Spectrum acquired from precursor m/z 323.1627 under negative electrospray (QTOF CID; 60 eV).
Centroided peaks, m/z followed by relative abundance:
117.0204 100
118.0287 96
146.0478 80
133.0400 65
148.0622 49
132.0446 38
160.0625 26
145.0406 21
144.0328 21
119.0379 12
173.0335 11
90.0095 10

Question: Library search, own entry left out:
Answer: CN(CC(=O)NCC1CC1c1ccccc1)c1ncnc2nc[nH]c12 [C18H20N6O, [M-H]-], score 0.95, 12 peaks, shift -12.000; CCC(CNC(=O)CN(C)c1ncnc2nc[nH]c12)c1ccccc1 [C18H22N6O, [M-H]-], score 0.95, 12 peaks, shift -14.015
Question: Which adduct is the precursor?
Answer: [M-H]-
Question: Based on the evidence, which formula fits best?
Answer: C17H20N6O
Question: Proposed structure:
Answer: CC(CNC(=O)CN(C)c1ncnc2nc[nH]c12)c1ccccc1
